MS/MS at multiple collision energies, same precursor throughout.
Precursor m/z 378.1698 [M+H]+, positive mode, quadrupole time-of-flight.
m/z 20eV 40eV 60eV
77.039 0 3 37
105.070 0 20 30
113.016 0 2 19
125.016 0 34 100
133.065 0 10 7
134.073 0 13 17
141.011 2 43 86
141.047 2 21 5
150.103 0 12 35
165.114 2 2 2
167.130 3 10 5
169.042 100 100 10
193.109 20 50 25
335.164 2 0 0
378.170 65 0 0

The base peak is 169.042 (C9H10ClO+) when the collision energy is low and 125.016 (C7H6Cl+) when it is high.
1. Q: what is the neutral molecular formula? C18H24ClN5O2
2. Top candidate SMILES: CCOc1cc(Cl)ccc1CNC(=O)N1CCC(c2nncn2C)CC1
